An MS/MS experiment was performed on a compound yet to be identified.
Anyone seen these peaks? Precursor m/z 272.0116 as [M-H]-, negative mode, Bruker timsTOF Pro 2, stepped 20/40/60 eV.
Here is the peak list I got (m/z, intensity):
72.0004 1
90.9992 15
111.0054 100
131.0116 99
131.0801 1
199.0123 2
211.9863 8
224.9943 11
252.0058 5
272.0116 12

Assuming [M-H]-, subtracting the adduct gives 272.0116 + 1.0073 = 273.0189 Da for the neutral.
Q: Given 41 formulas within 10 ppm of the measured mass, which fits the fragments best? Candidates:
C10H6F3N3OS +1.9 ppm, 100%
C7H7F4N3O2S -2.3 ppm, 95%
C9H8ClF4NO2 +3.3 ppm, 92%
C8H8F4NO3P +4.0 ppm, 99%
C7H4F5N3O3 +5.8 ppm, 97%
Scoring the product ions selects C10H6F3N3OS (mass error +1.9 ppm, RDBE 8).
My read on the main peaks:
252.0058 C10H4F2N3OS-, loss of hydrogen fluoride (FH)
224.9943 C9H3F2N2OS-, loss of CH2FN
131.0116 C6H2F3-, loss of C4H3N3OS
111.0054 C6HF2-, loss of C4H4FN3OS
90.9992 C6F-, loss of C4H5F2N3OS
Portions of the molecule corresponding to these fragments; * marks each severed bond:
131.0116 *c1c(F)ccc(F)c1F
In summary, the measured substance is Fc1ccc(F)c(F)c1C(=O)Nc1nc(C)ns1, of composition C10H6F3N3OS.
